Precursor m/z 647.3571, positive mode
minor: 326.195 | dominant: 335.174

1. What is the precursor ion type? [2M+Na]+
2. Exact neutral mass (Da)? 312.1838
3. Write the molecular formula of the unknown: C19H24N2O2
4. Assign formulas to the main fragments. 335.174 C19H24N2NaO2+
5. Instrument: Bruker timsTOF Pro 2
6. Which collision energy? stepped 20/40/60 eV
7. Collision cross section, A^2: 251.2
